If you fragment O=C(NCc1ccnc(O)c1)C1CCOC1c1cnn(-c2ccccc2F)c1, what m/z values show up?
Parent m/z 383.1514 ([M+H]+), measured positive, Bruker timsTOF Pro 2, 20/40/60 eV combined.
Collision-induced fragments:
peak_mz = { 80.0508, 94.0662, 95.0301, 108.0453, 122.0410, 123.0562, 133.0404, 135.0549, 151.0511, 153.0665, 163.0675, 175.0679, 188.0878, 200.0753, 213.0828, 215.0984, 221.0925, 233.1093, 297.1150, 383.1519 };
i = { 0.11, 0.09, 0.04, 0.06, 0.16, 0.06, 0.13, 0.06, 0.89, 0.24, 0.08, 0.09, 0.10, 0.04, 0.05, 0.24, 0.46, 0.87, 0.08, 1.00 };
ion = ["", "", "C6H4F+", "", "", "", "", "C7H7N2O+", "", "", "C9H8FN2+", "C10H8FN2+", "", "C12H9FN2+", "C13H10FN2+", "C13H12FN2+", "C11H13N2O3+", "C13H14FN2O+", "", "C20H20FN4O3+"]
